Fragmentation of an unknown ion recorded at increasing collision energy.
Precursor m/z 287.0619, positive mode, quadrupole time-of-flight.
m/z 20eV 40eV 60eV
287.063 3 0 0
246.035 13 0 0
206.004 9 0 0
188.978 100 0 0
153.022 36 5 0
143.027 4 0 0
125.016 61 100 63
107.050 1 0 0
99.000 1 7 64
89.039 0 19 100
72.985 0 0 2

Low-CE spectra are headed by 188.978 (C7H6ClO2S+); high-CE spectra are headed by 89.039 (C7H5+).
1. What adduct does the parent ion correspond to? [M+H]+
2. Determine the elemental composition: C12H15ClN2O2S
3. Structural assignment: CCC(CC#N)NS(=O)(=O)c1cc(C)ccc1Cl
